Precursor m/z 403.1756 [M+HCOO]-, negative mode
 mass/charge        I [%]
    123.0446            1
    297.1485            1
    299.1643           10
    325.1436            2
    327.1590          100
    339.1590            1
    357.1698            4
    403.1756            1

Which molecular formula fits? C21H26O5. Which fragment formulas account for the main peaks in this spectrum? 357.1698 C21H25O5-; 327.1590 C20H23O4-; 299.1643 C19H23O3-. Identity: prednisone. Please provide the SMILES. C1=CC2(C)C(=CC1=O)CCC1C2C(=O)CC2(C)C1CCC2(O)C(=O)CO. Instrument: Orbitrap ID-X. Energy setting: NCE 15.
